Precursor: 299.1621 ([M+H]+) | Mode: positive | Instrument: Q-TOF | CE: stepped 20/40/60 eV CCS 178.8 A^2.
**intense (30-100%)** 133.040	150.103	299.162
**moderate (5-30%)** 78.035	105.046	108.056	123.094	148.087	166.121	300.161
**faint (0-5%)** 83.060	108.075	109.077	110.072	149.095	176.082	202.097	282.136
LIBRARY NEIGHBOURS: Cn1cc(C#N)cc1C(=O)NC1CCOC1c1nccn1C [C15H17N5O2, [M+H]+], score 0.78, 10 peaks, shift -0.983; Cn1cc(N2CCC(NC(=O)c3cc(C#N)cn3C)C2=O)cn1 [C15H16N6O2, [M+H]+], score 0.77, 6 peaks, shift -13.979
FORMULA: C15H18N6O
SMILES: Cn1cc(N2CCC(NC(=O)c3cc(C#N)cn3C)C2)cn1
NAME: 4-cyano-1-methyl-N-[1-(1-methyl-1H-pyrazol-4-yl)pyrrolidin-3-yl]-1H-pyrrole-2-carboxamide
